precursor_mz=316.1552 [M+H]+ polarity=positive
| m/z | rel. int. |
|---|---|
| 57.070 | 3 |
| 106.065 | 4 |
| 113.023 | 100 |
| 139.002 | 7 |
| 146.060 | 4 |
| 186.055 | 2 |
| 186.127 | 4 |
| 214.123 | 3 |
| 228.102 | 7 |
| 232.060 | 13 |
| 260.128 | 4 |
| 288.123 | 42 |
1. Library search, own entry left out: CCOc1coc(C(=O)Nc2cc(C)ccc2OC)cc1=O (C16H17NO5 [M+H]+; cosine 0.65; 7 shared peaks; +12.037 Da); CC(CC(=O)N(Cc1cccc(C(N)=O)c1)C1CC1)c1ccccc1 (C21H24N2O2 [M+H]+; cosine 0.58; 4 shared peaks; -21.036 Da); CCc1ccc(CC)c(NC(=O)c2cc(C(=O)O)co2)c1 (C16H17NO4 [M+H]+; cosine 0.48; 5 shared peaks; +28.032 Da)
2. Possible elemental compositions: C9H23FN5O4P (+2.4 ppm), C18H21NO4 (+2.7 ppm), C8H19F2N7O4 (+4.0 ppm); 17 CHNOPSFCl formulas within 5 ppm
3. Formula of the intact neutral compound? C18H21NO4
4. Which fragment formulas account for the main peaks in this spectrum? 288.123 C16H18NO4+, 260.128 C15H18NO3+, 232.060 C12H10NO4+, 228.102 C14H14NO2+, 146.060 C9H8NO+, 139.002 C6H3O4+, 113.023 C5H5O3+, 106.065 C7H8N+
5. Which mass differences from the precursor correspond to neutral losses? C2H4 (ethylene) to 288.123
6. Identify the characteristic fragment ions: 57.070 = butyl cation
7. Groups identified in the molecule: amide; benzene ring
8. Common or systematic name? N-(4-butylphenyl)-5-ethoxy-4-oxo-4H-pyran-2-carboxamide
9. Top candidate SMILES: CCCCc1ccc(NC(=O)c2cc(=O)c(OCC)co2)cc1
10. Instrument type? Orbitrap ID-X
11. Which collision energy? 45% (normalized)
